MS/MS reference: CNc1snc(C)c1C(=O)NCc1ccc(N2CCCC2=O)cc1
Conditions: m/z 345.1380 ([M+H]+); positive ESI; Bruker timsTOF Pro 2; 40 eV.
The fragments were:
**high (30-100%)** 174.0920 [C11H12NO+] / 155.0279 [C6H7N2OS+]
**mid (5-30%)** 131.0863 [C10H11+] / 106.0656 [C7H8N+]
**low (0-5%)** 157.0240 / 146.0970 [C10H12N+] / 114.0012 / 86.0063
